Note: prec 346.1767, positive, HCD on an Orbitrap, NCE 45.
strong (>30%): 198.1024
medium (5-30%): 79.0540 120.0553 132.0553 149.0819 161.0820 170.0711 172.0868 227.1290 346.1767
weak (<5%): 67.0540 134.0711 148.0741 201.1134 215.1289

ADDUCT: [M+H]+
CANDIDATE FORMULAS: C10H25ClFN7O3 (+0.8 ppm), C19H19N7 (-2.2 ppm), C12H24N7O3P (+4.6 ppm), C12H25F2N3O6 (-5.0 ppm); 24 CHNOPSFCl formulas within 5 ppm
FORMULA: C19H19N7
FRAGMENTS: 227.1290 C13H15N4+; 198.1024 C12H12N3+; 170.0711 C10H8N3+; 161.0820 C8H9N4+; 79.0540 C6H7+
NAME: 6-(1-{3-methyl-3H-imidazo[4,5-b]pyridin-2-yl}-octahydropyrrolo[2,3-c]pyrrol-5-yl)pyridine-3-carbonitrile
SMILES: Cn1c(N2CCC3CN(c4ccc(C#N)cn4)CC32)nc2cccnc21
